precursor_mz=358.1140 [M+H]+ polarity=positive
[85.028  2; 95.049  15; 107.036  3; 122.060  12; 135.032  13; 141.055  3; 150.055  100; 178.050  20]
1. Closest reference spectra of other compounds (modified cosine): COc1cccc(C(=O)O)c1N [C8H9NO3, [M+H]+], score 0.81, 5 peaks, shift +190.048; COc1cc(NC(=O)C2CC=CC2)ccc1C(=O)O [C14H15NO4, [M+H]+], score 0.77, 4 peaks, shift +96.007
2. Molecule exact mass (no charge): 357.1060
3. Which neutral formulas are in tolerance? C16H23NO4S2 (-0.4 ppm), C11H15F4N5O4 (+2.0 ppm), C15H19NO9 (+2.1 ppm), C13H22Cl2F5N (+5.0 ppm); 46 CHNOPSFCl formulas within 5 ppm
4. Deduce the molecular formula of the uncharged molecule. C15H19NO9
5. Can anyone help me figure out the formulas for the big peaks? 178.050 C9H8NO3+, 150.055 C8H8NO2+, 95.049 C6H7O+
6. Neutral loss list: C6H12O6 (a hexose) to 178.050
7. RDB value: 7
8. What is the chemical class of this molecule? Carbohydrates and carbohydrate conjugates
9. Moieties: lactam; alcohol; methoxy; glycoside; benzene ring
10. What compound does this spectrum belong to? (2S,3R,4S,5S,6R)-2-[[(2R)-3-hydroxy-7-methoxy-2H-1,4-benzoxazin-2-yl]oxy]-6-(hydroxymethyl)oxane-3,4,5-triol
11. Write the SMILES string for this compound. COc1ccc2c(c1)OC(OC1OC(CO)C(O)C(O)C1O)C(=O)N2
12. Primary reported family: Poaceae
13. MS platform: Orbitrap ID-X
14. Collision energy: 60% (normalized)
